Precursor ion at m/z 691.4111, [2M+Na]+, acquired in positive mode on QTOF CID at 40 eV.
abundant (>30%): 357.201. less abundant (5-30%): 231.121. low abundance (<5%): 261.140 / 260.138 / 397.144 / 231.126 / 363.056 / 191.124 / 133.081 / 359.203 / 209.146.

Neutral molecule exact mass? 334.2117. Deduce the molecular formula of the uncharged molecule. C16H26N6O2. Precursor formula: C32H52N12NaO4+. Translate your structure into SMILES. CC(C)Cc1noc(CN2CCCC(O)(Cc3nncn3C)C2)n1.
